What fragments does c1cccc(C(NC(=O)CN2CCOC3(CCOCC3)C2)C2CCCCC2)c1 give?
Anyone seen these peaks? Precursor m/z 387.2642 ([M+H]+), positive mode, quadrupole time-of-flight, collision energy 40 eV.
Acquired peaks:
91.055; 95% (C7H7+)
95.086; 11% (C7H11+)
97.065; 13% (C6H9O+)
101.071; 8% (C4H9N2O+)
105.070; 21% (C8H9+)
170.118; 100% (C9H16NO2+)
173.134; 12% (C13H17+)
215.140; 7% (C10H19N2O3+)
